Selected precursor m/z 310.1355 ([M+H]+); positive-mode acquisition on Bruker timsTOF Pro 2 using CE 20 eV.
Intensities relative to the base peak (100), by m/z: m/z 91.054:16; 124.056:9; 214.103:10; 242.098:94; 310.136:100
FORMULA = C18H16FN3O
FRAGMENTS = 242.098 C15H13FNO+, 214.103 C14H13FN+, 124.056 C7H7FN+, 91.054 C7H7+
DIAGNOSTIC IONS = 91.054 = benzyl/tropylium
SMILES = O=C(NCc1ccc(F)cc1)c1ccc(Cn2ccnc2)cc1
